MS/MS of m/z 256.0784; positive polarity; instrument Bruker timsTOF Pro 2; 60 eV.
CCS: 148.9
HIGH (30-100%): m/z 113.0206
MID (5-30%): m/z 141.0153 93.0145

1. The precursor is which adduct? [M+H]+
2. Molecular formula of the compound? C12H11F2NO3
3. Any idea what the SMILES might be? O=C(O)C1CCCN1C(=O)c1cccc(F)c1F
